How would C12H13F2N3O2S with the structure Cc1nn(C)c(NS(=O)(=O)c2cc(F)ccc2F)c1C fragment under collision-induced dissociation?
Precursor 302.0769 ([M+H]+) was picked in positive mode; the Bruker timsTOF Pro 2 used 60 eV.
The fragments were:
80.0506 (4), 83.0616 (17), 95.0613 (2), 97.0770 (12, C5H9N2+), 107.0613 (10), 124.0876 (100)
